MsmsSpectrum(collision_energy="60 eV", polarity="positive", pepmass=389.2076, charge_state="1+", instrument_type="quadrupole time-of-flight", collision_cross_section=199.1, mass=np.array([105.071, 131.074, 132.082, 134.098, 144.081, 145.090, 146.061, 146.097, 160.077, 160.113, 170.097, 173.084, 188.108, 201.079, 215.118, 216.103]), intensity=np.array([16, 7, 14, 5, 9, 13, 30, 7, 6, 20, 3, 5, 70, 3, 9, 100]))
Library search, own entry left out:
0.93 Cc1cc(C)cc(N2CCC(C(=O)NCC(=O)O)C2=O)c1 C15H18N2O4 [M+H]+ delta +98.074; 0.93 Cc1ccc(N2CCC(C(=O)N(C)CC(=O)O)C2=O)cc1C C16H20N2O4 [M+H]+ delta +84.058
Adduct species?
[M+H]+
From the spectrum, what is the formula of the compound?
C21H28N2O5
Ion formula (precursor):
C21H29N2O5+
Identify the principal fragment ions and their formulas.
216.103 C13H14NO2+; 188.108 C12H14NO+; 146.061 C9H8NO+
Assigned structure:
Cc1ccc(N2CCC(C(=O)N(CCC(=O)O)C3CCOCC3)C2=O)cc1C
